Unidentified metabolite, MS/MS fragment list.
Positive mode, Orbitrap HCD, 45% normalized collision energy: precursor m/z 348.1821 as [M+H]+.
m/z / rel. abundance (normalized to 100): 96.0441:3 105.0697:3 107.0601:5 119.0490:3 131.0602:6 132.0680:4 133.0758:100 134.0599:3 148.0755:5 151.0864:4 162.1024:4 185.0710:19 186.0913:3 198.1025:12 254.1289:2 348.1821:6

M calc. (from [M+H]+): 348.1821 - 1.0073 = 347.1748 Da
Formula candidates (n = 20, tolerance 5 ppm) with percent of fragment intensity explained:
C20H21N5O +0.6 ppm, 100%
C17H22FN5O2 -2.7 ppm, 100%
C18H26N3O2P -4.1 ppm, 100%
Parsimony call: C20H21N5O (+0.6 ppm, RDBE 13) beats C17H22FN5O2, which covers the fragments equally but needs more heteroatom kinds.
Product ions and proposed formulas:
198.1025 C12H12N3+, loss of C8H10N2O
185.0710 C11H9N2O+, loss of C9H13N3
162.1024 C9H12N3+, loss of C11H10N2O
148.0755 C9H10NO+, loss of C11H12N4
133.0758 C8H9N2+, loss of C12H13N3O
132.0680 C8H8N2+, loss of C12H14N3O
131.0602 C8H7N2+, loss of C12H15N3O
119.0490 C8H7O+, loss of C12H15N5
107.0601 C6H7N2+, loss of C14H15N3O
With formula C20H21N5O, the structure that explains the spectrum is CN(C(=O)c1ccc(Cn2ccnc2)cc1)C1CN(c2ccccn2)C1.
